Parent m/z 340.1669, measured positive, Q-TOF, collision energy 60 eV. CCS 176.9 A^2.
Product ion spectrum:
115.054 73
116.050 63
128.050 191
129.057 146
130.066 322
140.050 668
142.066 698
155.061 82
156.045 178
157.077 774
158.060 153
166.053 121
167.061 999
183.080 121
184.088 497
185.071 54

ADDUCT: [M+H]+
FORMULA: C19H21N3O3
NAME: tert-butyl 3-{3-[(quinolin-8-yl)methyl]-1,2,4-oxadiazol-5-yl}propanoate
SMILES: CC(C)(C)OC(=O)CCc1nc(Cc2cccc3cccnc23)no1
